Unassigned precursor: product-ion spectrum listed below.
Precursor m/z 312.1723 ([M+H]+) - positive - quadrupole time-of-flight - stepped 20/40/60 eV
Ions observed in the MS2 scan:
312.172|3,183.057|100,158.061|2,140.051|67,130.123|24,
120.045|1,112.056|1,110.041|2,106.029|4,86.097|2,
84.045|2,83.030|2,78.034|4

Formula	C15H22FN3O3
Smiles	Fc1c(OC)ccnc1CNC(=O)N1CCCOC(CC)C1
